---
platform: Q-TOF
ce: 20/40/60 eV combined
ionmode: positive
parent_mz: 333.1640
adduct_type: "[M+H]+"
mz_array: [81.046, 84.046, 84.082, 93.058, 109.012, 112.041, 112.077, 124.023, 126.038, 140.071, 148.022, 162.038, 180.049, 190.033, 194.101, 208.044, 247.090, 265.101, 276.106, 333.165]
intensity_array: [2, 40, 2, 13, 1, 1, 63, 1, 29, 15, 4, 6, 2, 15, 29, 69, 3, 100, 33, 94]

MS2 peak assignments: 265.101 C13H17N2O2S+; 208.044 C10H10NO2S+; 112.077 C6H10NO+. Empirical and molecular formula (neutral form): C18H24N2O2S. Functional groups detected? amide, lactam, thioether, benzene ring. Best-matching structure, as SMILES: CCN1CC(C(=O)Nc2ccccc2SC2CCCC2)CC1=O. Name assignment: N-[2-(cyclopentylsulfanyl)phenyl]-1-ethyl-5-oxopyrrolidine-3-carboxamide.
